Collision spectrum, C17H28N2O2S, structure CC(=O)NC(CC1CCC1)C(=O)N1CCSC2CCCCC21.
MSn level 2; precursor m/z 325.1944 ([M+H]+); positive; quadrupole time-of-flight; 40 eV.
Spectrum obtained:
strong (>30%): 98.097 158.100
medium (5-30%): 76.022 81.071 113.042 140.107 141.074
weak (<5%): 79.055
Ion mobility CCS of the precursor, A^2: 179.9
